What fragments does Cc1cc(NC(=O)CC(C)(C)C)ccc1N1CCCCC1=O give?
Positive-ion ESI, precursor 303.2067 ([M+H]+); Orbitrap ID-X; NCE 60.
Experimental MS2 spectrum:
MZ	106.065	205.133	83.085	57.070	55.054	123.091	247.144	148.075	110.060	94.052	71.085	229.133	188.107	303.207	67.041
INTENSITY	1.000	0.468	0.413	0.393	0.305	0.097	0.094	0.087	0.067	0.064	0.058	0.055	0.051	0.037	0.035
